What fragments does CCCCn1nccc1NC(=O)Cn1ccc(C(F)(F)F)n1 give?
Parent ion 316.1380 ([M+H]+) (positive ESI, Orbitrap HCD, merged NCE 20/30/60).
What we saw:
          mass    Rel. Int. %     assignment
============================================
       69.0444             19
       84.0554             59        C3H6N3+
       96.0553             76
      124.0505             61
      149.0319             55
      242.0650             23      C9H7F3N5+
      260.0756             48     C9H9F3N5O+
      316.1380            100
